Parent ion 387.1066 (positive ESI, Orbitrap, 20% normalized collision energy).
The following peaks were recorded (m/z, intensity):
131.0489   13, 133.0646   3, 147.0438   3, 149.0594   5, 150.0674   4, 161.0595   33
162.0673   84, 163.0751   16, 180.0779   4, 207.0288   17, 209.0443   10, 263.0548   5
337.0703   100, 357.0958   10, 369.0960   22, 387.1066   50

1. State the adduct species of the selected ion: [M+H]+
2. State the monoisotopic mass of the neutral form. 386.1002
3. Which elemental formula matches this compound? C20H18O8
4. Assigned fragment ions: 369.0960 C20H17O7+; 337.0703 C19H13O6+; 209.0443 C10H9O5+; 207.0288 C10H7O5+; 163.0751 C10H11O2+; 162.0673 C10H10O2+; 161.0595 C10H9O2+; 131.0489 C9H7O+
5. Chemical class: Lignans, neolignans and related compounds / Coumarinolignans
6. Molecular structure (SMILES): COc1cc(C2Oc3c(OC)cc4ccc(=O)oc4c3OC2CO)ccc1O
7. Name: Cleomiscosin A
